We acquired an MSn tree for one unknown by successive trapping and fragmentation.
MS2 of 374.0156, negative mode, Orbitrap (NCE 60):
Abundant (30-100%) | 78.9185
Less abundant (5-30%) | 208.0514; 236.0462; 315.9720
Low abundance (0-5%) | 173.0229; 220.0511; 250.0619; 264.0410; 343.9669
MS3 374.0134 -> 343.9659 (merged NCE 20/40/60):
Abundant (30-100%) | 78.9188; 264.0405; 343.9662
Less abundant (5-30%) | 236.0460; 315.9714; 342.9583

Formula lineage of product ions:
C16H13BrN3O3- -(C2H6)-> C14H7BrN3O3-
Adduct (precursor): [M-H]-
From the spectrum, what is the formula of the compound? C16H14BrN3O3
What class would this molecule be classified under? Organoheterocyclic compounds > Diazanaphthalenes > Benzodiazines
Assigned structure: c12cc(OC)c(OC)cc1ncnc2Nc1ccc(O)c(Br)c1
Identity: WHI-P154
